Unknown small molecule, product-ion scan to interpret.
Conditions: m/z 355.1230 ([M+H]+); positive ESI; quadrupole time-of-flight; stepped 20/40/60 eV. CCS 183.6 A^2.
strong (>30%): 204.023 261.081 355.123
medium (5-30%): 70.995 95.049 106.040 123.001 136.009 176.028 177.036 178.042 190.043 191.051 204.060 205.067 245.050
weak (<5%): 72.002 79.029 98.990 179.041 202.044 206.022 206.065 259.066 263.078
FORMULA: C18H18N4O2S
SMILES: Cc1ccc(CN(C(=O)c2sc(-c3ncccn3)nc2C)C2CC2)o1
